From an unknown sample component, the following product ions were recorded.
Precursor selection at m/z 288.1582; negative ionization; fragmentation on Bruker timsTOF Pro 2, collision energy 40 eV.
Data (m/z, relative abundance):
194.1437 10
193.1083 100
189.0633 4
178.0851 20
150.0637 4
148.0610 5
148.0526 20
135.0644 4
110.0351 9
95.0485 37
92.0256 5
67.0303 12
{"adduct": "[M-H]-", "neutral_mass": "289.1651", "precursor_ion": "C13H18N7O-", "fragments": "193.1083 C9H13N4O-, 110.0351 C4H4N3O-, 67.0303 C3H3N2-", "formula": "C13H19N7O", "rdbe": "8", "groups": "amide, tertiary amine, pyrazole", "smiles": "Cc1nnc2n1CC(CN(C)C)N(C(=O)c1cc[nH]n1)C2"}
